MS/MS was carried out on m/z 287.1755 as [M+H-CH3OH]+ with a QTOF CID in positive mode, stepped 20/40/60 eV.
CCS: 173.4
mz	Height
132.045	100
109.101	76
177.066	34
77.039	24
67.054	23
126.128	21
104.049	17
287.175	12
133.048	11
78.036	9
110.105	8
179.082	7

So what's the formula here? C18H26N2O3. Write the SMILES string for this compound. CCC1CCCC(NC(=O)C(=O)Nc2cccc(COC)c2)C1.
